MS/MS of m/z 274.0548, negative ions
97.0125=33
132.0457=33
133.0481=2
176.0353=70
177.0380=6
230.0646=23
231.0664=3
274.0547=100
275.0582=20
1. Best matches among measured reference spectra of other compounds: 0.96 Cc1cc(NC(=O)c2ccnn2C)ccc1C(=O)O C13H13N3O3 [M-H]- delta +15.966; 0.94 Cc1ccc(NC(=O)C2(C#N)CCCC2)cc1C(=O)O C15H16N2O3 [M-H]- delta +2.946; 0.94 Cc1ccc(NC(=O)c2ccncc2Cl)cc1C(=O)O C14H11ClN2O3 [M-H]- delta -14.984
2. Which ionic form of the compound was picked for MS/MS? [M-H]-
3. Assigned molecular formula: C14H13NO3S
4. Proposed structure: O=C(O)c1ccc(NC(=O)c2ccc(C)s2)cc1C
5. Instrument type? Bruker timsTOF Pro 2
6. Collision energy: 20 eV
7. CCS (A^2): 165.3
